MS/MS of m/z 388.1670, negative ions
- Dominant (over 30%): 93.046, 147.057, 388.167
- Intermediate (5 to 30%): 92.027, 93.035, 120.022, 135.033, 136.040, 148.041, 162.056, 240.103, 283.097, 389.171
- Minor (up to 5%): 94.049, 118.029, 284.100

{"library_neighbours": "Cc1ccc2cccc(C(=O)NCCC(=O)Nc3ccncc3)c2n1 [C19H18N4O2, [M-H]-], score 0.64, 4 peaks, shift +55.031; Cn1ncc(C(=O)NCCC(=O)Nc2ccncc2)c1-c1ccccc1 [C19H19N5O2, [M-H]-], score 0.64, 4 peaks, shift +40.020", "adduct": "[M-H]-", "candidate_formulas": "C23H23N3O3 (+0.9 ppm), C14H29ClFN3O6 (+3.6 ppm), C13H24FN9O2S (-3.8 ppm); 92 CHNOPSFCl formulas within 10 ppm", "formula": "C23H23N3O3", "smiles": "CC(Oc1ccc(C(=O)NCCC(=O)Nc2cccnc2)cc1)c1ccccc1", "name": "3-{[4-(1-phenylethoxy)phenyl]formamido}-N-(pyridin-3-yl)propanamide", "instrument": "Bruker timsTOF Pro 2", "collision_energy": "stepped 20/40/60 eV", "ccs": "202.9"}
